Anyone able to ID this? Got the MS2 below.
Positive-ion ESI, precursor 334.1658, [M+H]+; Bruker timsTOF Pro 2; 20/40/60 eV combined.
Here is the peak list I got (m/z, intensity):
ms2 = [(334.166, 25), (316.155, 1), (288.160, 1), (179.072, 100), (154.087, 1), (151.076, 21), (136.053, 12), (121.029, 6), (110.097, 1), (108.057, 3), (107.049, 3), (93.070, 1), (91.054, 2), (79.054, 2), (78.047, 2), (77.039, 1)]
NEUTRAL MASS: 333.1576
PRECURSOR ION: C18H24NO5+
FORMULA: C18H23NO5
RDBE: 8
GROUPS: carboxylic acid, amide, methoxy, benzene ring, pyrrolidine
NAME: (3aS,6aR)-2-(4,5-dimethoxy-2-methylbenzoyl)-octahydrocyclopenta[c]pyrrole-3a-carboxylic acid
SMILES: c1c(OC)c(OC)cc(C)c1C(=O)N1CC2CCCC2(C(=O)O)C1
